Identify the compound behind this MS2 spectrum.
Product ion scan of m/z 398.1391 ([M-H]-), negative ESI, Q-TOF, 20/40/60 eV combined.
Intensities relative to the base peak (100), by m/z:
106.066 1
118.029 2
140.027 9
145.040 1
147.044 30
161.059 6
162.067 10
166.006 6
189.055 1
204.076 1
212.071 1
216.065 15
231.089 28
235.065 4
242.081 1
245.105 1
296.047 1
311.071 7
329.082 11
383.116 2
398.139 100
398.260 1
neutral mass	399.1462
fragments	231.089 C11H11N4O2-; 162.067 C8H8N3O-; 140.027 C7H7ClN-
formula	C20H22ClN5O2
groups	amide; aniline nitrogen; benzene ring; pyridine; piperazine; pyrazole; aryl chloride
smiles	Cc1cc(C(=O)N2CCN(c3cc(Cl)ccc3C)CC2)c2c(=O)[nH]n(C)c2n1
name	4-[4-(5-chloro-2-methylphenyl)piperazine-1-carbonyl]-1,6-dimethyl-1H,2H,3H-pyrazolo[3,4-b]pyridin-3-one
